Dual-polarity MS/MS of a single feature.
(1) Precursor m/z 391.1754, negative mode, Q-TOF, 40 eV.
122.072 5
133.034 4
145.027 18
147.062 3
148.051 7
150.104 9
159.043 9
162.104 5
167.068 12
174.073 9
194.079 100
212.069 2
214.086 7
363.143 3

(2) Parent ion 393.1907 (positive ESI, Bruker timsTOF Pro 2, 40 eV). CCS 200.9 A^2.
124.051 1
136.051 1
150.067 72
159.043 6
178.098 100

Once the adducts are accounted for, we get 392.1827 from 391.1754 as [M-H]-; 392.1834 from 393.1907 as [M+H]+.
Question: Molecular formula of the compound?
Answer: C20H23F3N4O
Question: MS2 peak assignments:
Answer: from the [M-H]- precursor, 194.079 C11H10F2N-; 174.073 C11H9FN-; 159.043 C8H6F3-; 150.104 C8H12N3-; 145.027 C7H4F3-
Question: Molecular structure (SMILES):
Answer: c1cc(CN(C(=O)Nc2cc(C3CCC3)nn2C)C2CC2)ccc1C(F)(F)F
